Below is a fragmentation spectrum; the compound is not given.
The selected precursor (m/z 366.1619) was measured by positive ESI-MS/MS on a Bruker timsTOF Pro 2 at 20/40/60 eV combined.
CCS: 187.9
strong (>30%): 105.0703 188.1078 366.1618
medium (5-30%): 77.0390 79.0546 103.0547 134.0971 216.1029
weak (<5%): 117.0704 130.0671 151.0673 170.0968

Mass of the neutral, [M+H]+ basis: 366.1619 - 1.0073 = 365.1546 Da
73 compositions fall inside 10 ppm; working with C21H20FN3O2 (+1.8 ppm; RDBE 13).
Assigned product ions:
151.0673 C8H8FN2+, loss of C13H13NO2
105.0703 C8H9+, loss of C13H12FN3O2
103.0547 C8H7+, loss of C13H14FN3O2
79.0546 C6H7+, loss of C15H14FN3O2
77.0390 C6H5+, loss of C15H16FN3O2; phenyl
Proposed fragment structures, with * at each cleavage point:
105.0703 *CCc1ccccc1
103.0547 *CCc1ccccc1
79.0546 *c1ccccc1
77.0390 *c1ccccc1
Formula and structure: C21H20FN3O2; Cc1cc(-c2noc(C3CC(=O)N(CCc4ccccc4)C3)n2)ccc1F
